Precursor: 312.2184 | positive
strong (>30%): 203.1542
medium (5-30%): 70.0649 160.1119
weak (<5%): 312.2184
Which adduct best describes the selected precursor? [M+H]+. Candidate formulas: C18H25N5 (+0.4 ppm), C10H29N7O2S (+2.5 ppm), C17H29NO4 (+4.7 ppm); 5 CHNOPSFCl formulas within 5 ppm. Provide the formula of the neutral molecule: C18H25N5. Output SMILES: Cc1cccc(N2CCN(Cc3nnc4n3CCC4)CC2)c1C. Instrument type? Orbitrap ID-X. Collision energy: NCE 30%.
